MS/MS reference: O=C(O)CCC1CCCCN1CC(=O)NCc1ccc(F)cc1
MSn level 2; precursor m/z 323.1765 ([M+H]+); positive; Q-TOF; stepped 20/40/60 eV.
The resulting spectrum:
+++ (above 30% of base peak): 170.118 [C9H16NO2+]	323.177 [C17H24FN2O3+] | ++ (5-30%): 81.070 [C6H9+]	84.081 [C5H10N+]	95.086 [C7H11+]	98.097 [C6H12N+]	109.045 [C7H6F+]	140.108 [C8H14NO+]	152.107 [C9H14NO+]	305.167 [C17H22FN2O2+]
